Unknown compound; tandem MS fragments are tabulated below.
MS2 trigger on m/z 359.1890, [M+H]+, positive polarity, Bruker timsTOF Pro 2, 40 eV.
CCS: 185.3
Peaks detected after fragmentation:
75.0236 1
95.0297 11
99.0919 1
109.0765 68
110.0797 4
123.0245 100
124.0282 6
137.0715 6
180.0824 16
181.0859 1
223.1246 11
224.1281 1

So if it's [M+H]+, the molecule itself is 359.1890 - 1.0073 = 358.1817 Da.
58 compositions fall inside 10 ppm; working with C19H23FN4O2 (+3.4 ppm; RDBE 10).
Peak-by-peak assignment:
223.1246 C12H16FN2O+, loss of C7H8N2O
180.0824 C10H11FNO+, loss of C9H13N3O
123.0245 C7H4FO+, loss of C12H20N4O
109.0765 C6H9N2+, loss of C13H15FN2O2
95.0297 C6H4F+, loss of C13H20N4O2
Possible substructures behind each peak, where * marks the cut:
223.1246 *N1CCCN(C(=O)c2ccc(F)cc2)CC1
123.0245 *C(=O)c1ccc(F)cc1
109.0765 *Cc1c(C)n[nH]c1C
95.0297 *c1ccc(F)cc1
Match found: C19H23FN4O2 / Cc1n[nH]c(C)c1CC(=O)N1CCCN(C(=O)c2ccc(F)cc2)CC1
